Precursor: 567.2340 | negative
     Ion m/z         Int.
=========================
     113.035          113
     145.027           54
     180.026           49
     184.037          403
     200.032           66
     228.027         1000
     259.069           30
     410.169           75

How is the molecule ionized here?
[M-H]-
Elemental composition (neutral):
C29H31F3N6O3
What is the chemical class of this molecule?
Benzenoids > Benzene and substituted derivatives > Benzoic acids and derivatives
Write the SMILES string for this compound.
O=C(NCC(=O)N1CCC(NC2CCC(O)(c3ccc(-c4ncccn4)cn3)CC2)C1)c1cccc(C(F)(F)F)c1
Instrument:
Orbitrap ID-X
Collision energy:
NCE 20/45/60 merged
